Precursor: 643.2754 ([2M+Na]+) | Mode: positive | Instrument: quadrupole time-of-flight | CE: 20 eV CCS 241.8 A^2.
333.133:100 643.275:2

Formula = C17H18N4O2
